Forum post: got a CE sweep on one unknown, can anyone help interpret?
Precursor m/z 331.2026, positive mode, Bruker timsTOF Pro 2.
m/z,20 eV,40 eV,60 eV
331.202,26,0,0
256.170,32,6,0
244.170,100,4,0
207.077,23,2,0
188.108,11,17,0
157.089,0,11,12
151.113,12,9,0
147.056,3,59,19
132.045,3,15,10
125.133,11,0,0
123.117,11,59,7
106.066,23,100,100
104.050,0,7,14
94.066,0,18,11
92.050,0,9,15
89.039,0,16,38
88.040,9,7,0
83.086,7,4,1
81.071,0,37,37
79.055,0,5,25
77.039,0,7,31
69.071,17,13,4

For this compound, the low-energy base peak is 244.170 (C16H22NO+) and the high-energy base peak is 106.066 (C7H8N+).
Q: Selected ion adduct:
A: [M+H]+
Q: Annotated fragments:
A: 256.170 C17H22NO+, 244.170 C16H22NO+, 207.077 C10H11N2O3+, 188.108 C12H14NO+, 157.089 C11H11N+, 151.113 C10H15O+, 147.056 C8H7N2O+, 132.045 C8H6NO+
Q: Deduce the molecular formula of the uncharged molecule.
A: C19H26N2O3
Q: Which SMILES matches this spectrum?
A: COC(=O)NCc1ccc(NC(=O)C2C(C=C(C)C)C2(C)C)cc1
